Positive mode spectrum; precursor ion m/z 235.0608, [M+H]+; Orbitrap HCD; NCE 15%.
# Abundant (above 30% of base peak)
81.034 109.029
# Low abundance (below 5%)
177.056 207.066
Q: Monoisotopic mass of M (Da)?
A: 234.0528
Q: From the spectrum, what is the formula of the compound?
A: C12H10O5
Q: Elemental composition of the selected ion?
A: C12H11O5+
Q: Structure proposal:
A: O=Cc1ccc(COCc2ccc(C=O)o2)o1
Q: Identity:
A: Cirsiumaldehyde
